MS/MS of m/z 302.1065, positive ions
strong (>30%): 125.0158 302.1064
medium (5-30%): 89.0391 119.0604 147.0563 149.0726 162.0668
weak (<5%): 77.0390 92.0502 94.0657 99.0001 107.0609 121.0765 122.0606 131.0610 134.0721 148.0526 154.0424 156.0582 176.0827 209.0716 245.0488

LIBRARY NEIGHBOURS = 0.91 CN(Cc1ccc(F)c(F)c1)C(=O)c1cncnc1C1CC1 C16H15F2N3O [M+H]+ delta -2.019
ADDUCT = [M+H]+
FORMULA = C16H16ClN3O
PRECURSOR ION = C16H17ClN3O+
DIAGNOSTIC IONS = 125.0158 = chlorobenzyl
SMILES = CN(Cc1ccccc1Cl)C(=O)c1cncnc1C1CC1
INSTRUMENT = Bruker timsTOF Pro 2
COLLISION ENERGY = 20/40/60 eV combined
CCS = 166.5
